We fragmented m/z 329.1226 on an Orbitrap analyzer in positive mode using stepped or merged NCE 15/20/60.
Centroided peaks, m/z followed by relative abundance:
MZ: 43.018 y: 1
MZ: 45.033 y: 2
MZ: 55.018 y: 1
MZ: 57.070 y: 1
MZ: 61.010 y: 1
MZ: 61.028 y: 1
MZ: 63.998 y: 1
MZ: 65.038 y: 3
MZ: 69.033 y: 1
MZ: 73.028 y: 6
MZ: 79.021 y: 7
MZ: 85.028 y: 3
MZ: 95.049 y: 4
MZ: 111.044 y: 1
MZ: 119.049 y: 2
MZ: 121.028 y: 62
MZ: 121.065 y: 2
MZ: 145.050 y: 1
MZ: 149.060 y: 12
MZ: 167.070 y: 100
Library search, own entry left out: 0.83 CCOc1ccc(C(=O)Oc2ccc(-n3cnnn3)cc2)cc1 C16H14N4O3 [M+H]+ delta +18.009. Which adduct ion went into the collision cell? [M+H]+. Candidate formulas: C15H20O8 (-1.5 ppm), C13H26Cl2N2OS (+3.2 ppm), C12H20F3N2O3P (-3.2 ppm); 30 CHNOPSFCl formulas within 5 ppm. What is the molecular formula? C15H20O8. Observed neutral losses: C6H10O5 (an anhydrohexose) to 167.070, C6H12O6 (a hexose) to 149.060. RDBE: 6. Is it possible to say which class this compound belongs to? Fatty Acyls / Fatty acyl glycosides. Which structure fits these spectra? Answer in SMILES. O=C(CCOC1OC(CO)C(O)C(O)C1O)c1ccc(O)cc1. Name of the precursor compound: 1-(4-hydroxyphenyl)-3-[(2R,3R,4S,5S,6R)-3,4,5-trihydroxy-6-(hydroxymethyl)oxan-2-yl]oxypropan-1-one.
